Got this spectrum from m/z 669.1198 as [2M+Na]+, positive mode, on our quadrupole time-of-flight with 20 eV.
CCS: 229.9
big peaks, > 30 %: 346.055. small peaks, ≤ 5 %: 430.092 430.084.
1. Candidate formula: C15H17NO3S2
2. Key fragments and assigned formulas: 346.055 C15H17NNaO3S2+
3. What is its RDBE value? 8
